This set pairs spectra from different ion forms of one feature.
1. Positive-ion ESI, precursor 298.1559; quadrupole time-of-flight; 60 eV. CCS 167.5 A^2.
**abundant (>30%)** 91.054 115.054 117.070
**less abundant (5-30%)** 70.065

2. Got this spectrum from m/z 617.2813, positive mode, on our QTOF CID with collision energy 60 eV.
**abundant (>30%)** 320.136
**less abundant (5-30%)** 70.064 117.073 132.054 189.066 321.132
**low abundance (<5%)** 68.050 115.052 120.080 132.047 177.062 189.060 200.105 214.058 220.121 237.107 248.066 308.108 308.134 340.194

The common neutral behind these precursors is 297.1486 from 298.1559 as [M+H]+; 297.1460 from 617.2813 as [2M+Na]+.
FORMULA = C17H19N3O2
FRAGMENTS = from the [2M+Na]+ precursor, 320.136 C17H19N3NaO2+, 189.066 C10H9N2O2+, 132.054 C7H6N3+, 120.080 C8H10N+, 70.064 C4H8N+
SMILES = Cc1nc(C2CCCN2C(=O)C2CCc3ccccc32)no1
